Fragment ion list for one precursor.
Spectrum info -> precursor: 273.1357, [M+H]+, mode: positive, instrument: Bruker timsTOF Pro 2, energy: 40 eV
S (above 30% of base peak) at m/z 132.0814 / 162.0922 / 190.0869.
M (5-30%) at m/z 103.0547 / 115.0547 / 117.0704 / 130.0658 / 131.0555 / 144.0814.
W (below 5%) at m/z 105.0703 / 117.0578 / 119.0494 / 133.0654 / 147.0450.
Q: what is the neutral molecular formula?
C14H16N4O2
Proposed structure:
Cn1cnnc1CN1Cc2ccccc2C(C(=O)O)C1
